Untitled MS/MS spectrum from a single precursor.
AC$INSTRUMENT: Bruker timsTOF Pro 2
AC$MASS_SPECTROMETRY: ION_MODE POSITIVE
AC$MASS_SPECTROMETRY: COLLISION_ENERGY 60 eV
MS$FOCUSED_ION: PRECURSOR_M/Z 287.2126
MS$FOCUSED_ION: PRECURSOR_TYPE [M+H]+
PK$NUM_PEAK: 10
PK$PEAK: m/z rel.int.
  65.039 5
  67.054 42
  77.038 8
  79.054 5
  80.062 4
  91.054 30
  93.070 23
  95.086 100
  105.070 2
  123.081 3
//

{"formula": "C18H26N2O", "smiles": "CN(C)Cc1ccc(CNC(=O)C23CCCCC2C3)cc1"}
